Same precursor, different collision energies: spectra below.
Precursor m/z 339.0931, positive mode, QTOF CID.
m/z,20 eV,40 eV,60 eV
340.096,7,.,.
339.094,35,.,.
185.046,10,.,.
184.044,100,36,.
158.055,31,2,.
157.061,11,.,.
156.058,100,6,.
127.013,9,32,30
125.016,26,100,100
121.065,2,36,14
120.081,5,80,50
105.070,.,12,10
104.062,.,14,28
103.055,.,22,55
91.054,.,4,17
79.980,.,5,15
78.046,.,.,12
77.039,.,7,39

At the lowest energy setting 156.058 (C8H11ClN+) is the base peak; at the highest, 125.016 (C7H6Cl+) is.
ADDUCT: [M+H]+
FRAGMENTS: 184.044 C8H10NO2S+; 156.058 C8H11ClN+; 125.016 C7H6Cl+; 120.081 C8H10N+; 105.070 C8H9+; 104.062 C8H8+; 103.055 C8H7+; 91.054 C7H7+
FORMULA: C16H19ClN2O2S
SMILES: CC(c1ccc(S(N)(=O)=O)cc1)N(C)Cc1ccccc1Cl
